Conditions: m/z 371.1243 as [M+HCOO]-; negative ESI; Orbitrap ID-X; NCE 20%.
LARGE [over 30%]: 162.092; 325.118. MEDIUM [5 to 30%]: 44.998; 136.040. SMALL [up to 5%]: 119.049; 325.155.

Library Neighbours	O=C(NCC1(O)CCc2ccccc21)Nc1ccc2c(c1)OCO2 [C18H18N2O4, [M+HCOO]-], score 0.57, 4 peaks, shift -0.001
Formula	C18H18N2O4
Fragments	325.118 C18H17N2O4-; 162.092 C10H12NO-; 136.040 C7H6NO2-; 44.998 CHO2-
Rdbe	11
Smiles	O=C(Nc1ccc2c(c1)OCO2)N1CCOC(c2ccccc2)C1
